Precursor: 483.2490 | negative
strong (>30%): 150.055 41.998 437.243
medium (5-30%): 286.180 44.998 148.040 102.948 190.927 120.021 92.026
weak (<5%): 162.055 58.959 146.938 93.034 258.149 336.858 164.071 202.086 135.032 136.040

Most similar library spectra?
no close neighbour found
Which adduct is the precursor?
[M+HCOO]-
Possible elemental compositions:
C21H43ClN2OS2 (+0.6 ppm), C26H34N2O4 (-2.4 ppm), C21H37F3N2O2S (-4.5 ppm); 42 CHNOPSFCl formulas within 5 ppm
Which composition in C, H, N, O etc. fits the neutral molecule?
C26H34N2O4
Q: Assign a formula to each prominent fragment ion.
437.243 C26H33N2O4-; 286.180 C18H24NO2-; 162.055 C9H8NO2-; 150.055 C8H8NO2-; 148.040 C8H6NO2-; 120.021 C7H4O2-; 92.026 C6H4O-; 41.998 CNO-
Telltale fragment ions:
41.998 = cyanate
Unsaturation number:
11
Structural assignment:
COc1ccc(C(=O)NCC2(C)CC(NC(=O)c3ccc(OC)cc3)CC(C)(C)C2)cc1
MS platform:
Orbitrap ID-X, MSn scans merged into one pseudo-MS2
Energy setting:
NCE 15/20/40/60 merged
